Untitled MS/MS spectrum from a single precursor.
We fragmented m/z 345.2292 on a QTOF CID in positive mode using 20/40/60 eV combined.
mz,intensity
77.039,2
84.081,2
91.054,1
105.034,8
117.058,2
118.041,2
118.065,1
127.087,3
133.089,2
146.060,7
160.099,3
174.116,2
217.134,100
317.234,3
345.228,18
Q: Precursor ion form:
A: [M+H]+
Q: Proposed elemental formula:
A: C19H28N4O2
Q: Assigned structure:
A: CCN1CCN(c2ccc(C(=O)N3CCCNC(=O)C3C)cc2)CC1
Q: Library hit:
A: 4-[4-(4-ethylpiperazin-1-yl)benzoyl]-3-methyl-1,4-diazepan-2-one
